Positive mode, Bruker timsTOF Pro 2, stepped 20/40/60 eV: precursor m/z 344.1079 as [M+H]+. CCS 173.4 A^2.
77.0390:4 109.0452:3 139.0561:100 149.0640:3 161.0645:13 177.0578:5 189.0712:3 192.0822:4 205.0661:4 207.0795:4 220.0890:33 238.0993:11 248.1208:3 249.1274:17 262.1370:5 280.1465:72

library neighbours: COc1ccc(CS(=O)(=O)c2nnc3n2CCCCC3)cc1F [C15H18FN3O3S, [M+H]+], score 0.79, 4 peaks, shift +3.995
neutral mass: 343.1002
formula: C14H18FN3O4S
fragments: 139.0561 C8H8FO+, 109.0452 C7H6F+, 77.0390 C6H5+
diagnostic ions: 109.0452 = fluorobenzyl; 77.0390 = phenyl
smiles: CCCn1c(CO)nnc1S(=O)(=O)Cc1ccc(OC)c(F)c1
